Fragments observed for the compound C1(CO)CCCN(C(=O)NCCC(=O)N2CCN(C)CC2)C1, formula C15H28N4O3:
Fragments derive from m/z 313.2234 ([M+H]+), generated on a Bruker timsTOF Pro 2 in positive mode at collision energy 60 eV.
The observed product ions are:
strong (>30%): 98.0969 [C6H12N+] 101.1079 [C5H13N2+] 116.1076 [C6H14NO+] 142.0864 [C7H12NO2+] 155.0819 [C7H11N2O2+]
medium (5-30%): 79.0550 [C6H7+] 81.0704 [C6H9+] 112.0759 [C6H10NO+]
